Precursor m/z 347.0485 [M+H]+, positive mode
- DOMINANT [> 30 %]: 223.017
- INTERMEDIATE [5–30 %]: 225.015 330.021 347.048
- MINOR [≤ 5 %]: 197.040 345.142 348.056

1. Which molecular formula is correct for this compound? C11H14N4O5S2
2. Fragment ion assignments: 330.021 C11H12N3O5S2+; 223.017 C9H7N2O3S+
3. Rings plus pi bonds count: 7
4. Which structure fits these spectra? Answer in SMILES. CS(=O)(=O)c1nc(C(=O)NCCS(N)(=O)=O)c2ccccn12
5. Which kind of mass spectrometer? Bruker timsTOF Pro 2
6. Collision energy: 20 eV
7. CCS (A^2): 176.9
